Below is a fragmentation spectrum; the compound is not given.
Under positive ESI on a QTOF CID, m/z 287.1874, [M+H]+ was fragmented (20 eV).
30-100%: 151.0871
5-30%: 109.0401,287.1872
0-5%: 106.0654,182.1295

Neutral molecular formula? C16H22N4O. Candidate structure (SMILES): Cc1c(C(=O)N(C)C(C)c2ccccn2)cnn1C(C)C.
